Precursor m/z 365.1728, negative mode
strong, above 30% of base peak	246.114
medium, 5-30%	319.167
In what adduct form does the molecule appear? [M+HCOO]-
Candidate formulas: C18H20N6 (-1.1 ppm), C17H30ClFS (+1.6 ppm), C17H24N2O4 (+3.1 ppm), C12H25ClN6O2 (+5.8 ppm), C8H23F3N8S (+8.6 ppm); 28 CHNOPSFCl formulas within 10 ppm
Which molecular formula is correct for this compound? C17H24N2O4
Exercise: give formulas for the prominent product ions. 319.167 C17H23N2O4-; 246.114 C14H16NO3-
Compound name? 2-[3-hydroxy-1-(3-methoxy-4-methylbenzoyl)piperidin-3-yl]-N-methylacetamide
Any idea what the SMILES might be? CNC(=O)CC1(O)CCCN(C(=O)c2ccc(C)c(OC)c2)C1
Which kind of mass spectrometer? Bruker timsTOF Pro 2
Which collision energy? 20 eV
CCS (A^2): 183.5
